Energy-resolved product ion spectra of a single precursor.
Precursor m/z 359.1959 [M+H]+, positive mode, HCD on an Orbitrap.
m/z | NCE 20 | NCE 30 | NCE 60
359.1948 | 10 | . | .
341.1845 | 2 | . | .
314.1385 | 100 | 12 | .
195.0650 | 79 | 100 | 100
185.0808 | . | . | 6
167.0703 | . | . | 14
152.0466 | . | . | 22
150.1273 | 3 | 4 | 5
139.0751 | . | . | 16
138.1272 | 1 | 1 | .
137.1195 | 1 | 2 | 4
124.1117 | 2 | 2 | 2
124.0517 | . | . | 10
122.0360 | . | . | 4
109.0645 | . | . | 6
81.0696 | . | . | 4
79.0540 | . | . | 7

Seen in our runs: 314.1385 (C18H20NO4+) tops the low-energy scan, 195.0650 (C10H11O4+) tops the high-energy scan.
1. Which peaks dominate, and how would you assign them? 314.1385 C18H20NO4+; 195.0650 C10H11O4+; 167.0703 C9H11O3+; 152.0466 C8H8O3+; 139.0751 C8H11O2+
2. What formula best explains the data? C20H26N2O4
3. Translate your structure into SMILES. COc1cc(C(=O)NCC(c2ccccc2)N(C)C)cc(OC)c1OC
